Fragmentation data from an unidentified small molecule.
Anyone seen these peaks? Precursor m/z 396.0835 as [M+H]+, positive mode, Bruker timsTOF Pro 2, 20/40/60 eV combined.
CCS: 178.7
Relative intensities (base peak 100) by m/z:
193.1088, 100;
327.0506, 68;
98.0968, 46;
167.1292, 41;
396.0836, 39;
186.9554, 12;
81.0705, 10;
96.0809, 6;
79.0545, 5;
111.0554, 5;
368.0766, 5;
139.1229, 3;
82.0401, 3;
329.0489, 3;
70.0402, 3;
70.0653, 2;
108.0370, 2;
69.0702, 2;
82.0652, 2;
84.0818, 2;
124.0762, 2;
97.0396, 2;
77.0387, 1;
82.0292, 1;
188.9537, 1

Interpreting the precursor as [M+H]+ gives M = 396.0835 - 1.0073, i.e. 395.0762 Da.
Elemental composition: C16H19BrFN5O, +1.3 ppm, RDBE 9.
Given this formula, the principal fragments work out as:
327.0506 C14H17BrFN2O+, loss of C2H3N3
193.1088 C9H13N4O+, loss of C7H7BrFN
186.9554 C7H5BrF+, loss of C9H15N5O
167.1292 C8H15N4+, loss of C8H5BrFNO
111.0554 C5H7N2O+, loss of C11H13BrFN3
98.0968 C6H12N+, loss of C10H8BrFN4O
96.0809 C6H10N+, loss of C10H10BrFN4O
81.0705 C6H9+, loss of C10H11BrFN5O
79.0545 C6H7+, loss of C10H13BrFN5O
Bond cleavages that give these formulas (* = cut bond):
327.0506 *CC1CCCN(C(=O)NCc2cc(F)ccc2Br)C1
193.1088 *C(=O)N1CCCC(Cn2ccnn2)C1
186.9554 *Cc1cc(F)ccc1Br
167.1292 *N1CCCC(Cn2ccnn2)C1
Best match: N-[(2-bromo-5-fluorophenyl)methyl]-3-[(1H-1,2,3-triazol-1-yl)methyl]piperidine-1-carboxamide (C16H19BrFN5O), SMILES O=C(NCc1cc(F)ccc1Br)N1CCCC(Cn2ccnn2)C1
